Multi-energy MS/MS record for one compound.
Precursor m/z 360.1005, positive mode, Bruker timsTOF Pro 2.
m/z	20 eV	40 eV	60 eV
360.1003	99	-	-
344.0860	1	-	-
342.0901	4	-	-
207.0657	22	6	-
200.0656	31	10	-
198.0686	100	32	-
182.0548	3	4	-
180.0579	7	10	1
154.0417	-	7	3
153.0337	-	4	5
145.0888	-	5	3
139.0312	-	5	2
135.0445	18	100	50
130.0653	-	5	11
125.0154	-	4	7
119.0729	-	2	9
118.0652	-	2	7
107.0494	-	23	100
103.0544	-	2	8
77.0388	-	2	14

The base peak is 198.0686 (C10H13ClNO+) when the collision energy is low and 107.0494 (C7H7O+) when it is high.
Adduct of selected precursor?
[M+H]+
Base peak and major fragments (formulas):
207.0657 C11H11O4+; 198.0686 C10H13ClNO+; 180.0579 C10H11ClN+; 135.0445 C8H7O2+; 130.0653 C9H8N+; 107.0494 C7H7O+; 77.0388 C6H5+
Which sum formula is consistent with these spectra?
C19H18ClNO4
Inferred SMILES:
O=C(O)c1ccc(CC(=O)N2CCOC(c3cccc(Cl)c3)C2)cc1
Compound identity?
4-{2-[2-(3-chlorophenyl)morpholin-4-yl]-2-oxoethyl}benzoic acid
